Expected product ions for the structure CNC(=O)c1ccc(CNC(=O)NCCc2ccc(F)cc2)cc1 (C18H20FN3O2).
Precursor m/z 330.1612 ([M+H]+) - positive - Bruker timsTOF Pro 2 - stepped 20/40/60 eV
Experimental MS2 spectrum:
91.054 9 C7H7+
103.055 16 C8H7+
120.081 100 C8H10N+
123.061 58 C8H8F+
140.087 41 C8H11FN+
148.076 31 C9H10NO+
191.082 15 C10H11N2O2+
330.162 31 C18H21FN3O2+
